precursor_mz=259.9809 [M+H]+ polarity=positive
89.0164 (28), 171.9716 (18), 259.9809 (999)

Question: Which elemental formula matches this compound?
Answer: C9H7Cl2N3S
Question: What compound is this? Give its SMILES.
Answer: c1(-c2nc(SC)n[nH]2)ccc(Cl)cc1Cl
Question: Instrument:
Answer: Orbitrap ID-X
Question: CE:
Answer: NCE 20%
